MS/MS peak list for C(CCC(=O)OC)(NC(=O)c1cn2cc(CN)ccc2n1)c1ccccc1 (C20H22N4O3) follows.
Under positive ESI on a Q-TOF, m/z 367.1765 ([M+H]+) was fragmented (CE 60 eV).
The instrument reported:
91.0545, 167 [C7H7+]
103.0545, 60 [C8H7+]
115.0547, 372 [C9H7+]
117.0705, 999 [C9H9+]
119.0611, 55 [C7H7N2+]
127.0547, 62 [C10H7+]
174.0672, 168 [C9H8N3O+]
